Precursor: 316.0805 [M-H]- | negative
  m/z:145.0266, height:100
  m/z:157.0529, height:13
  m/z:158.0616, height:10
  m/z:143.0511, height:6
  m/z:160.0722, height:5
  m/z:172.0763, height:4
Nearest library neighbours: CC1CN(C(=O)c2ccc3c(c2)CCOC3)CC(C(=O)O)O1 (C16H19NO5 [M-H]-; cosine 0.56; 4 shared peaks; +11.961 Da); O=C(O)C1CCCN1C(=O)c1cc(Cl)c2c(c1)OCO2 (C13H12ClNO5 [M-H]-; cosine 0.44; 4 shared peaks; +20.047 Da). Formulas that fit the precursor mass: C14H14F3NO4 (+0.9 ppm), C12H16F5NOS (+1.6 ppm), C20H12FNO2 (+8.1 ppm); 58 CHNOPSFCl formulas within 10 ppm. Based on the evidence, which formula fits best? C14H14F3NO4. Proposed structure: O=C(O)CC1CN(C(=O)c2ccccc2C(F)(F)F)CCO1. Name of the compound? 2-{4-[2-(trifluoromethyl)benzoyl]morpholin-2-yl}acetic acid. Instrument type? Bruker timsTOF Pro 2. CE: 40 eV. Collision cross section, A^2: 173.2.
